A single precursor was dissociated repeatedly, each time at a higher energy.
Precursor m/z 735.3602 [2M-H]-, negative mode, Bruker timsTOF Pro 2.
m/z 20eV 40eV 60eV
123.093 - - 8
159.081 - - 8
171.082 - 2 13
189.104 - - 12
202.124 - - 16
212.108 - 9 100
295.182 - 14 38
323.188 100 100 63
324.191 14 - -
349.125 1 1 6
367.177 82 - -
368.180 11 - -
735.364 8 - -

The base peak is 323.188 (C19H23N4O-) when the collision energy is low and 212.108 (C14H14NO-) when it is high.
Fragmentation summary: 367.177 C20H23N4O3-; 323.188 C19H23N4O-; 212.108 C14H14NO-; 202.124 C13H16NO-; 171.082 C12H11O-. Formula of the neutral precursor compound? C20H24N4O3. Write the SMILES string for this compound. Cc1ccc(C2CC2C(=O)N2CCCC(n3cc(C(=O)O)nn3)C2)cc1C.
